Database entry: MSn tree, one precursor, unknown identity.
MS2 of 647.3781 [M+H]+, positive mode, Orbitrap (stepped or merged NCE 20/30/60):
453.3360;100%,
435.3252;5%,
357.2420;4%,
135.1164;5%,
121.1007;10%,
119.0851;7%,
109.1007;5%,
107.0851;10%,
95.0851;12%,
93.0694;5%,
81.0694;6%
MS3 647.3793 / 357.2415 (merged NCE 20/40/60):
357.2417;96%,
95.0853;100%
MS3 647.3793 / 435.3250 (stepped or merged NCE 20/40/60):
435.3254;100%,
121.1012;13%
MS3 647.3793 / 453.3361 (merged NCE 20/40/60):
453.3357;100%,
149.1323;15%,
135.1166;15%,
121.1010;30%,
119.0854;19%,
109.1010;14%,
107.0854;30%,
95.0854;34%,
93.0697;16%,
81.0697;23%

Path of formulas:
C36H55O10+, minus C13H22O7 gives C23H33O3+
C36H55O10+, minus C6H12O8 gives C30H43O2+
C36H55O10+, minus C6H10O7 gives C30H45O3+
- Proposed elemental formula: C36H54O10
- Structure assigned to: Monoglucuronylglycyrrhetinic acid
- What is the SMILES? C1(O)C(O)C(OC2CCC3(C)C(CCC4(C)C3C(=O)C=C3C5CC(C)(C(=O)O)CCC5(C)CCC34C)C2(C)C)OC(C(=O)O)C1O
- Reported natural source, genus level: Glycyrrhiza
